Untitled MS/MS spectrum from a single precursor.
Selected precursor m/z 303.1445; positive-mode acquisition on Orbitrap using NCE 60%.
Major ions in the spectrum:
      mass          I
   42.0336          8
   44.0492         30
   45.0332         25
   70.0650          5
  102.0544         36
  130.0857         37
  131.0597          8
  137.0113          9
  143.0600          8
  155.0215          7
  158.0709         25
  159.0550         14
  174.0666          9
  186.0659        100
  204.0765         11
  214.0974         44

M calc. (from [M+H]+): 303.1445 - 1.0073 = 302.1372 Da
5 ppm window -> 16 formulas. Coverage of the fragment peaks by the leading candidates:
C9H19N8O2P +1.2 ppm, 81%
C15H18N4O3 -2.2 ppm, 94%
C7H20ClFN8O2 -3.2 ppm, 85%
Most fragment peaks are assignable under C15H18N4O3, so it is kept (-2.2 ppm, RDBE 9).
Here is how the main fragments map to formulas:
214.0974 C12H12N3O+, loss of C3H7NO2
204.0765 C10H10N3O2+, loss of C5H9NO
186.0659 C10H8N3O+, loss of C5H11NO2
174.0666 C9H8N3O+, loss of C6H11NO2
158.0709 C9H8N3+, loss of C6H11NO3
130.0857 C6H12NO2+, loss of C9H7N3O
102.0544 C4H8NO2+, loss of C11H11N3O
45.0332 C2H5O+, loss of C13H14N4O2
44.0492 C2H6N+, loss of C13H13N3O3
Parts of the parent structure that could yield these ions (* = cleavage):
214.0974 *CCCn1nc(-c2cccnc2)ccc1=O
186.0659 *Cn1nc(-c2cccnc2)ccc1=O
174.0666 *n1nc(-c2cccnc2)ccc1=O
130.0857 *CCCNC(=O)COC
Solution: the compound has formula C15H18N4O3 and SMILES COCC(=O)NCCCn1nc(-c2cccnc2)ccc1=O.
